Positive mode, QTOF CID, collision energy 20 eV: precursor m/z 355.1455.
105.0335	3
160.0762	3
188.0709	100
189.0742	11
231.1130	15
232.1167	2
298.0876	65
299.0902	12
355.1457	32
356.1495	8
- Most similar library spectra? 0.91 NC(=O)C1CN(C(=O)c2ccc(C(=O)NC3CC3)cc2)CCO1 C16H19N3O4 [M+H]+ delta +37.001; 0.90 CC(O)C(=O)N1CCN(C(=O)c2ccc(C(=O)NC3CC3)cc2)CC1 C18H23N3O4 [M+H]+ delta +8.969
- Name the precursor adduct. [M+H]+
- neutral_monoisotopic_mass: 354.1380
- Best-fit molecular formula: C20H19FN2O3
- Looking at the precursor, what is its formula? C20H20FN2O3+
- Loss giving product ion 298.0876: C3H7N
- Characteristic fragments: 105.0335 = benzoyl
- Proposed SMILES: c1cc(C(=O)N2CCOc3ccc(F)cc3C2)ccc1C(=O)NC1CC1
- Assigned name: N-cyclopropyl-4-(7-fluoro-2,3,4,5-tetrahydro-1,4-benzoxazepine-4-carbonyl)benzamide
